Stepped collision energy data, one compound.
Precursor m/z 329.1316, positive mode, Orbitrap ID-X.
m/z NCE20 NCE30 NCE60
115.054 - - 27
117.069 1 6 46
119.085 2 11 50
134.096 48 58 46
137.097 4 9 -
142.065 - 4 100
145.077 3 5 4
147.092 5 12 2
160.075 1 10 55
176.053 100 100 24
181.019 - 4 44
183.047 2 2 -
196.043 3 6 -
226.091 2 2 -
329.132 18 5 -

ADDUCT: [M+H]+
FRAGMENTS: 181.019 C8H7NO2S+; 176.053 C10H10NS+; 134.096 C9H12N+; 119.085 C9H11+; 117.069 C9H9+; 115.054 C9H7+
FORMULA: C18H20N2O2S
NAME: N-(2,5-dimethoxyphenyl)-3,4-dihydro-2(1H)-isoquinolinecarbothioamide
SMILES: COc1ccc(OC)c(NC(=S)N2CCc3ccccc3C2)c1
